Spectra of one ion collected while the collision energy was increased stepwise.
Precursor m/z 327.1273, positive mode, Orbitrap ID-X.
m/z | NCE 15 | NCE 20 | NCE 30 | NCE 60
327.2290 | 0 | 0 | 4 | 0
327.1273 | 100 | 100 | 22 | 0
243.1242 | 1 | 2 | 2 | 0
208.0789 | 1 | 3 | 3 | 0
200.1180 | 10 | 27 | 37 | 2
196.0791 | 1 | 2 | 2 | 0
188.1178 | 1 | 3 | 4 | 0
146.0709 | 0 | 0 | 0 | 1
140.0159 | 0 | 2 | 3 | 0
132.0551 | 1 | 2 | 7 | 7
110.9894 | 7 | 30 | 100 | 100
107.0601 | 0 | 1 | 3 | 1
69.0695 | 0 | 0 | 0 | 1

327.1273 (C17H19N4OS+) dominates at low energy and 110.9894 (C5H3OS+) at high energy.
{"adduct": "[M+H]+", "fragments": "200.1180 C12H14N3+, 110.9894 C5H3OS+", "formula": "C17H18N4OS", "smiles": "N#Cc1cccnc1N1CCC(CNC(=O)c2cccs2)CC1"}
